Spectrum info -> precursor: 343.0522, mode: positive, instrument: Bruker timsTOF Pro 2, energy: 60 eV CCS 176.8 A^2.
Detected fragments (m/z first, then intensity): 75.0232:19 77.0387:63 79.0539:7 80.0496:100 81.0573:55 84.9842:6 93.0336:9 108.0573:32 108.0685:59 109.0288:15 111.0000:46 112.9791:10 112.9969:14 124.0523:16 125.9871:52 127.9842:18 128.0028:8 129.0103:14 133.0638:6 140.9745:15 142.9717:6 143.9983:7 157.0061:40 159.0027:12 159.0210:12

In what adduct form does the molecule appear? [M+H]+. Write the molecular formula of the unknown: C14H15ClN2O4S. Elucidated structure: COc1cc(S(=O)(=O)Nc2cc(C)ccn2)c(OC)cc1Cl. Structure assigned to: 4-chloro-2,5-dimethoxy-N-(4-methylpyridin-2-yl)benzene-1-sulfonamide.
